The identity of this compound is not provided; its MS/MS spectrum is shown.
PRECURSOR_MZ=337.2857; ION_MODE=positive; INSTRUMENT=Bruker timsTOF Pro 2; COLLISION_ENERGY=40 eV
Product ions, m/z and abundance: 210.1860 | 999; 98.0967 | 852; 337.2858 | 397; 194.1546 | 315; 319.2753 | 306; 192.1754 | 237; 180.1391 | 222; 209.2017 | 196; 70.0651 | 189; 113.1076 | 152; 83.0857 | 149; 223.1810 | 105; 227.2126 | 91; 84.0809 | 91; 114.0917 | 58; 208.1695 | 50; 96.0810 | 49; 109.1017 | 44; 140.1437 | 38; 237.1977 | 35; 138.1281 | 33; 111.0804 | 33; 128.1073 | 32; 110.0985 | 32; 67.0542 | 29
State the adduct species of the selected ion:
[M+H]+
MolecularFormula:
C20H36N2O2
SMILES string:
O=C(CC1CCCC1)NC1CCN(CC(O)C2CCCCC2)CC1
